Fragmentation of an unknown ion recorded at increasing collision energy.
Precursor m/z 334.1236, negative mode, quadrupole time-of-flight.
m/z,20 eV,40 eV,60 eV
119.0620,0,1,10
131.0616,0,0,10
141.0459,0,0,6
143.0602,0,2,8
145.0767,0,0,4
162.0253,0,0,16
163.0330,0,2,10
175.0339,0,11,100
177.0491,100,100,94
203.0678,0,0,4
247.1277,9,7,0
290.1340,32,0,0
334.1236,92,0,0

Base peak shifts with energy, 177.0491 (C9H9N2S-) first, then 175.0339 (C9H7N2S-) at the top of the ramp.
How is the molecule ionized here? [M-H]-. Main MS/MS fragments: 290.1340 C15H20N3OS-, 177.0491 C9H9N2S-, 175.0339 C9H7N2S-, 163.0330 C8H7N2S-. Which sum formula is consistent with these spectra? C16H21N3O3S. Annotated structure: CCCC(C)(NC(=O)c1sc2nc(C)nc(C)c2c1C)C(=O)O. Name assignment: 2-methyl-2-({2,4,5-trimethylthieno[2,3-d]pyrimidin-6-yl}formamido)pentanoic acid.
